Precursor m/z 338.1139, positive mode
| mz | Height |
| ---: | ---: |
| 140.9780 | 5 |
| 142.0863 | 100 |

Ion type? [M+H]+
Which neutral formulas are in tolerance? C13H18F3N3O2S (-1.7 ppm), C19H11N7 (-2.9 ppm), C11H17F6N3S (+5.6 ppm), C10H20ClN7O2S (-6.4 ppm); 69 CHNOPSFCl formulas within 10 ppm
MolecularFormula: C13H18F3N3O2S
Can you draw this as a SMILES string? COC1CCCN(C(=O)NCCc2nc(C(F)(F)F)cs2)C1
What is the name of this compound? 3-methoxy-N-{2-[4-(trifluoromethyl)-1,3-thiazol-2-yl]ethyl}piperidine-1-carboxamide
Which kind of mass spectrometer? Bruker timsTOF Pro 2
CE: 20 eV
CCS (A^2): 159.9
